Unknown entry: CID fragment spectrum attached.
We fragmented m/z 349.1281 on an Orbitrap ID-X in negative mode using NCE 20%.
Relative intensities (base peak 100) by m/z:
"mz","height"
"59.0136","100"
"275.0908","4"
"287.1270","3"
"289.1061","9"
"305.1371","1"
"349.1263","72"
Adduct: [M-H]-
Formula: C18H22O7
Smiles: COc1cc(OC)c2c(=O)cc(CC(O)CCCCC(=O)O)oc2c1
